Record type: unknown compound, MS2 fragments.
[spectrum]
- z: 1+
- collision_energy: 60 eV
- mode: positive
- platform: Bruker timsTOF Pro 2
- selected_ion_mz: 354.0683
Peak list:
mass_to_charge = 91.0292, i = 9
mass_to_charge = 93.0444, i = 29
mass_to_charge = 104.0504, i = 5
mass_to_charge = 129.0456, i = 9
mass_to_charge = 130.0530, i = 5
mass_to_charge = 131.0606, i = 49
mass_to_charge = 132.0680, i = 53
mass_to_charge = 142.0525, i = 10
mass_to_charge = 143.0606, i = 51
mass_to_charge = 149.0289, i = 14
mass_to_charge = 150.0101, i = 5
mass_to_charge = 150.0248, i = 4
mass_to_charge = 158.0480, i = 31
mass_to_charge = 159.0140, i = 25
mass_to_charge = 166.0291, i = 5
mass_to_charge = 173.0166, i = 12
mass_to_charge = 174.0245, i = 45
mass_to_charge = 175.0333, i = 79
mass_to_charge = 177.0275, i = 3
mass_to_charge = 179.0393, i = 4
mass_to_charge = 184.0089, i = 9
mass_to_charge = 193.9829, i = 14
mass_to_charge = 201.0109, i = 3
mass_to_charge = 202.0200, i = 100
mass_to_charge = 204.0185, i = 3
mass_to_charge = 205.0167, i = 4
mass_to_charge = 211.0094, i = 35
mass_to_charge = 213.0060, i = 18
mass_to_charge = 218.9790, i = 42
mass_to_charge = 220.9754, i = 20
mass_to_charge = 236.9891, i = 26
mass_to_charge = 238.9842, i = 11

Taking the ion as [M+H]+, the neutral mass is 354.0683 - 1.0073 = 353.0610 Da.
Accurate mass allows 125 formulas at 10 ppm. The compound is C15H16ClN3O3S (+2.6 ppm, 9 rings plus double bonds).
Fragment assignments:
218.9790 C10H4ClN2S+, loss of C5H13NO3
211.0094 C9H8ClN2S+, loss of C6H9NO3
175.0333 C9H7N2S+, loss of C6H10ClNO3
174.0245 C9H6N2S+, loss of C6H11ClNO3
93.0444 C5H5N2+, loss of C10H12ClNO3S
Substructures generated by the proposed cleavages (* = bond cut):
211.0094 *Nc1cccnc1-c1ccc(Cl)s1
175.0333 *Nc1cccnc1-c1ccc(*)s1
174.0245 *Nc1cccnc1-c1ccc(*)s1
93.0444 *Nc1cccnc1*
So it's O=C(Nc1cccnc1-c1ccc(Cl)s1)NC1(CO)CCOC1, which fits C15H16ClN3O3S.
